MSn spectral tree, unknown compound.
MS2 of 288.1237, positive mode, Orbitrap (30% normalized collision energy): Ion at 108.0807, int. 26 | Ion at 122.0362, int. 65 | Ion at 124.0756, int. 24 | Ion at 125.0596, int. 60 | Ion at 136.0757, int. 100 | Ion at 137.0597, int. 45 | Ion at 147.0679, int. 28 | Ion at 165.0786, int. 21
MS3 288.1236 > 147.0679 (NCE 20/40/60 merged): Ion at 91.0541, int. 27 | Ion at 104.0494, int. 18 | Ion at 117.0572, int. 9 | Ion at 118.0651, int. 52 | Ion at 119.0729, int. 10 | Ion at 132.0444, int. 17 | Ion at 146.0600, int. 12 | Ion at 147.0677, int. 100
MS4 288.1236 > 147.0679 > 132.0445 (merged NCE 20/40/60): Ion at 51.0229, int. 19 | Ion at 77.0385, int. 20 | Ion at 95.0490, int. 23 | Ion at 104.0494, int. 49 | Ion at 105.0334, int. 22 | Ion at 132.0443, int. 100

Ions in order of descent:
C16H18NO4+ -(C7H9O3)-> C9H9NO+ -(CH3)-> C8H6NO+
State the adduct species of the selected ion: [M+H-H2O]+. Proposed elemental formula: C16H19NO5. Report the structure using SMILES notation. COc1ccccc1OCC(=O)NCC(C)(O)c1ccco1.
